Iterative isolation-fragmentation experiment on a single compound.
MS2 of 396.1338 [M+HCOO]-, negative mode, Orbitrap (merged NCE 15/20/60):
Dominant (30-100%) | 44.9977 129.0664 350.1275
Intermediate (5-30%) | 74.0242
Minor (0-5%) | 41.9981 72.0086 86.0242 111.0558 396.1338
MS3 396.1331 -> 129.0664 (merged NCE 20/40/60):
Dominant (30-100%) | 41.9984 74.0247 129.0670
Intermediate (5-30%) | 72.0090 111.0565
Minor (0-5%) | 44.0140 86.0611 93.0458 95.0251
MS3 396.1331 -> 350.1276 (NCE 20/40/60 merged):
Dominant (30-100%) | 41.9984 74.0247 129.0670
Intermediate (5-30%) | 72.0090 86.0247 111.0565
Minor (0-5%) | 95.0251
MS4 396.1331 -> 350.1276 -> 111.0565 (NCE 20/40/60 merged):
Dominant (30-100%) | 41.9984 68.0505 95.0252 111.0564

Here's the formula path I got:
C18H23ClN3O5- -(C13H14ClNO3)-> C5H9N2O2-
C18H23ClN3O5- -(CH2O2)-> C17H21ClN3O3- -(C12H14ClNO2)-> C5H7N2O-
Formula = C17H22ClN3O3
Smiles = NC(=O)C1CN(C(=O)NCC2(c3ccc(Cl)cc3)CCC2)CCO1
